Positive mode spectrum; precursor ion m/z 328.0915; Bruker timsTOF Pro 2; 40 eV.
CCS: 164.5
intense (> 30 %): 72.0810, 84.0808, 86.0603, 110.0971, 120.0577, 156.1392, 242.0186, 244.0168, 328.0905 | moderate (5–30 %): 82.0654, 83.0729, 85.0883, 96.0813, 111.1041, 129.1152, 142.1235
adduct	[M+H]+
neutral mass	327.0834
precursor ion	C15H23BrNO2+
diagnostic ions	84.0808 = tetrahydropyridinium (piperidine type)
formula	C15H22BrNO2
rdbe	5
groups	alcohol, tertiary amine, benzene ring, piperidine, aryl bromide
smiles	CC(O)C1CCCN(CCOc2ccccc2Br)C1
